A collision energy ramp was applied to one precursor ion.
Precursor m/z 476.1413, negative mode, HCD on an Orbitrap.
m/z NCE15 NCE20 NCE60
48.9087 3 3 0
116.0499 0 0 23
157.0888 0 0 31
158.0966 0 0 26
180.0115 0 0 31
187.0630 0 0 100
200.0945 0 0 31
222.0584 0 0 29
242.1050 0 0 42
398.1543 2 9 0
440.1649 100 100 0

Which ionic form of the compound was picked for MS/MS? [M+Cl]-. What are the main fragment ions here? 440.1649 C23H26N3O4S-; 222.0584 C11H12NO2S-; 180.0115 C8H6NO2S-; 158.0966 C11H12N-; 157.0888 C11H11N-; 116.0499 C8H6N-. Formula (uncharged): C23H27N3O4S. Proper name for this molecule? N-(3-ETHYL-4-{4-METHYL-3-[(2,4,6-TRIMETHYLPHENYL)SULFAMOYL]PHENYL}-1,2-OXAZOL-5-YL)ACETAMIDE. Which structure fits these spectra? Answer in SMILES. CCc1noc(NC(C)=O)c1-c1ccc(C)c(S(=O)(=O)Nc2c(C)cc(C)cc2C)c1.
